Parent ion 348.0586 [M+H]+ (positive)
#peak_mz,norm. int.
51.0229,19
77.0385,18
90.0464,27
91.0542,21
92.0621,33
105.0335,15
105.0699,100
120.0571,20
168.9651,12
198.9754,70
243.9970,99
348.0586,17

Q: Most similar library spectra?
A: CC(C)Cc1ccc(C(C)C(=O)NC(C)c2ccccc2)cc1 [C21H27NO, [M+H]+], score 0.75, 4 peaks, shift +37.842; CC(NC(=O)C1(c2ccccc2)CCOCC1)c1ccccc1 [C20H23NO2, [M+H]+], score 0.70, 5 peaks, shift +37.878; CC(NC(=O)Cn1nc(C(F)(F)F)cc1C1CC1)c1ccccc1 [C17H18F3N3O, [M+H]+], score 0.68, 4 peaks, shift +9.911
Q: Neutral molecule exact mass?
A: 347.0521
Q: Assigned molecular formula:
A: C17H18BrNO2
Q: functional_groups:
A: amide, benzene ring, aryl bromide
Q: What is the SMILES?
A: Cc1ccc(OCC(=O)NC(C)c2ccccc2)c(Br)c1
Q: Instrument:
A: Orbitrap ID-X, MSn scans merged into one pseudo-MS2
Q: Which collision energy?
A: stepped or merged NCE 15/20/30/40/60
